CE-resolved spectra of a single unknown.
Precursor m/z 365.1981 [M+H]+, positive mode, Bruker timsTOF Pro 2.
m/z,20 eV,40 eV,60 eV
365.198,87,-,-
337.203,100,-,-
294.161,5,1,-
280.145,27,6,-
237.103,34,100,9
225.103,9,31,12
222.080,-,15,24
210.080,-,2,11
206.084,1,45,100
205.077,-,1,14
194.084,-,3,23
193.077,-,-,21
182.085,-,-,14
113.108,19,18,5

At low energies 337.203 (C20H25N4O+) dominates the spectrum; 206.084 (C14H10N2+) does so at high energies.
FORMULA	C21H24N4O2
SMILES	COc1ccc(-n2c(CN3CCCNC(=O)C3C)nc3ccccc32)cc1
